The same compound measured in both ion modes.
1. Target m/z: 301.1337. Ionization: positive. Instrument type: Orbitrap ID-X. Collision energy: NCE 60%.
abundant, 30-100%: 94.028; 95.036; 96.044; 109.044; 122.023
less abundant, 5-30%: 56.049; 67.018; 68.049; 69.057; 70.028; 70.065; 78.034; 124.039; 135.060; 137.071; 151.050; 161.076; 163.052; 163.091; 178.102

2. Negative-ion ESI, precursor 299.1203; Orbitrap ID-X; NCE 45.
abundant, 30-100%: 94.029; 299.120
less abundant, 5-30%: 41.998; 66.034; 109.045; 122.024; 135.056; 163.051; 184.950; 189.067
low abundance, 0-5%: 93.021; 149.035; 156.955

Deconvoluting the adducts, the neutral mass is 300.1264 from 301.1337 as [M+H]+; 300.1276 from 299.1203 as [M-H]-.
1. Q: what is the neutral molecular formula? C17H17FN2O2
2. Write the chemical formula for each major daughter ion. from the [M+H]+ precursor, 122.023 C6H4NO2+; 109.044 C7H6F+; 96.044 C5H6NO+; 95.036 C5H5NO+; 94.028 C5H4NO+
3. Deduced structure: O=C(c1cc[nH]c(=O)c1)N1CCC(Cc2ccc(F)cc2)C1
